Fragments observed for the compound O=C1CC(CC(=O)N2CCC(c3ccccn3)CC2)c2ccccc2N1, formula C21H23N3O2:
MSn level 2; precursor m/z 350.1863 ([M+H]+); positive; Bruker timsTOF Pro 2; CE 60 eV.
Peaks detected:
minor [0-5%]: 101.0392 [C8H5+], 106.0658 [C7H8N+], 120.0813 [C8H10N+], 130.0658 [C9H8N+], 144.0818 [C10H10N+]
intermediate [5-30%]: 117.0580 [C8H7N+], 118.0652 [C8H8N+], 131.0733 [C9H9N+], 161.1080 [C10H13N2+], 163.1236 [C10H15N2+]
dominant [30-100%]: 128.0501 [C9H6N+], 146.0605 [C9H8NO+], 146.0971 [C10H12N+]
